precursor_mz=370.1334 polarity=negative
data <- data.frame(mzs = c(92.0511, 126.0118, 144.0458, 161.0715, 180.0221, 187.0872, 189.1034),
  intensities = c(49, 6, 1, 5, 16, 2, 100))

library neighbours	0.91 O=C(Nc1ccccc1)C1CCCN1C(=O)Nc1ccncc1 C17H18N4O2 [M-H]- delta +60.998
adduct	[M-H]-
formula	C20H22ClN3O2
fragments	189.1034 C11H13N2O-; 180.0221 C9H7ClNO-; 92.0511 C6H6N-
smiles	O=C(CCN1CCCC1C(=O)Nc1ccccc1)Nc1cccc(Cl)c1
instrument	Bruker timsTOF Pro 2
collision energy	40 eV
ccs	190.0
